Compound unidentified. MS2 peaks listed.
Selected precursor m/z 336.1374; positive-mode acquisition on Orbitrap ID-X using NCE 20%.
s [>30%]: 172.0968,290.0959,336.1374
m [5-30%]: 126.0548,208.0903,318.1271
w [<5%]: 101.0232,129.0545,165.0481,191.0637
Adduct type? [M+H]+. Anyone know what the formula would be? C16H21N3O3S. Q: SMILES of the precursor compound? CCOC(=O)CCC(=O)NCCn1nc(-c2cccs2)cc1C.
